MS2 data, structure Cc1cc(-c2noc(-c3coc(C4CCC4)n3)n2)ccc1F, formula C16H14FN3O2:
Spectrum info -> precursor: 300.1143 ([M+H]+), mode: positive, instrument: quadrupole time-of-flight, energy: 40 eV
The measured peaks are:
strong (>30%): 150.055
medium (5-30%): 94.066 [C6H8N+] 122.024 122.060 [C7H8NO+]
weak (<5%): 67.055 93.057 [C6H7N+] 168.066
Ion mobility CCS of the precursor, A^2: 171.8
